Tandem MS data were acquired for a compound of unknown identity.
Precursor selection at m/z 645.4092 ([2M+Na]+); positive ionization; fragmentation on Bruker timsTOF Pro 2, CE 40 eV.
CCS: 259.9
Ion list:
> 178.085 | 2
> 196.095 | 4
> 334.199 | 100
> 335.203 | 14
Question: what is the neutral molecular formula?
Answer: C17H29NO4
Question: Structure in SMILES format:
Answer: O=C(O)CCN(C(=O)CC1CCCCCC1)C1CCOCC1
